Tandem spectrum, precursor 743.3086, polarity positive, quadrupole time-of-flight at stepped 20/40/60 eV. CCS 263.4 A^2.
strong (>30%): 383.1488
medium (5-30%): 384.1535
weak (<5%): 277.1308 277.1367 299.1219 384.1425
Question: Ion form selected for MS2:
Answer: [2M+Na]+
Question: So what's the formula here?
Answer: C21H20N4O2
Question: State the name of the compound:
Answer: 4-{2-[3-(5-methyl-1,3,4-oxadiazol-2-yl)-1,2,3,4-tetrahydroisoquinolin-2-yl]ethoxy}benzonitrile
Question: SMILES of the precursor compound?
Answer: Cc1nnc(C2Cc3ccccc3CN2CCOc2ccc(C#N)cc2)o1
